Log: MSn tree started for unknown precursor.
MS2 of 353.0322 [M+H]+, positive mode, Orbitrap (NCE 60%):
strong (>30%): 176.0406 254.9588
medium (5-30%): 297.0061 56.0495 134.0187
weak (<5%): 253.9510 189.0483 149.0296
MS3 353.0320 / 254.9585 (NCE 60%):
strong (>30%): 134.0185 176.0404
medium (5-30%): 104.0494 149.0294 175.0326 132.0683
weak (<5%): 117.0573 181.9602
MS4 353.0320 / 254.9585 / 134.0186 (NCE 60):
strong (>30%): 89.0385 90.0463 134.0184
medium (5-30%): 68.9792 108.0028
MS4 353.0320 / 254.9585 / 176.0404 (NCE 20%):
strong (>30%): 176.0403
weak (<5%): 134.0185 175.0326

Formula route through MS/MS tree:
C15H18BrN2OS+, minus C6H10O gives C9H8BrN2S+
{"formula": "C15H17BrN2OS", "smiles": "CCCN(C(=O)CC)c1nc(-c2cccc(Br)c2)cs1"}
